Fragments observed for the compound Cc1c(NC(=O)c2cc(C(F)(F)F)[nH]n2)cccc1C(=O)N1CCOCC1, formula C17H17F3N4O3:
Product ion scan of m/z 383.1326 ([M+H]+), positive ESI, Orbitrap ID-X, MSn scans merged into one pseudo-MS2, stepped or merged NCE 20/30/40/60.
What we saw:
30-100%: 296.064 [C13H9F3N3O2+]
5-30%: 77.039 [C6H5+]; 79.054; 95.049; 181.022; 220.057; 268.069 [C12H9F3N3O+]; 383.132 [C17H18F3N4O3+]
